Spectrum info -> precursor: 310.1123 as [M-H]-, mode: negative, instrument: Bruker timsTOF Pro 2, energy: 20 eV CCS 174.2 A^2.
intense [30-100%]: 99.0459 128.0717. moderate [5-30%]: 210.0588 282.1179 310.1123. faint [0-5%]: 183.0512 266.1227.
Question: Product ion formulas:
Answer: 282.1179 C14H20NO3S-, 266.1227 C14H20NO2S-, 210.0588 C10H12NO2S-, 128.0717 C6H10NO2-, 99.0459 C5H7O2-
Question: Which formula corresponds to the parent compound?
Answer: C15H21NO4S
Question: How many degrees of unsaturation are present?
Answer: 6
Question: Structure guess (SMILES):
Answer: CCc1ccc(CS(=O)(=O)N2CC(C)(C)C2C(=O)O)cc1
